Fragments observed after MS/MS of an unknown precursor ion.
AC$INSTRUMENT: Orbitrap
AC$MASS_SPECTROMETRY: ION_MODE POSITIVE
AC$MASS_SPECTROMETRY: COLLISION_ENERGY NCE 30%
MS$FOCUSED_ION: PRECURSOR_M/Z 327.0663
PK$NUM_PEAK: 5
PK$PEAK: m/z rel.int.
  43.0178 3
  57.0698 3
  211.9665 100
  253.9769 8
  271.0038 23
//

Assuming [M+H]+, subtracting the adduct gives 327.0663 - 1.0073 = 326.0590 Da for the neutral.
50 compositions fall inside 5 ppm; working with C15H16Cl2N2O2 (+0.4 ppm; RDBE 8).
Subformula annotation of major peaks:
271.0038 C11H9Cl2N2O2+, loss of butene (C4H8)
253.9769 C11H6Cl2NO2+, loss of C4H11N
211.9665 C9H4Cl2NO+, loss of C6H13NO
57.0698 C4H9+, loss of C11H8Cl2N2O2; butyl cation
Each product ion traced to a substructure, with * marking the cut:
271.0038 *NC(=O)c1c(-c2c(Cl)cccc2Cl)noc1C
253.9769 *C(=O)c1c(-c2c(Cl)cccc2Cl)noc1C
211.9665 *c1onc(-c2c(Cl)cccc2Cl)c1*
57.0698 *C(C)(C)C
In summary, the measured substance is Cc1onc(-c2c(Cl)cccc2Cl)c1C(=O)NC(C)(C)C, of composition C15H16Cl2N2O2.
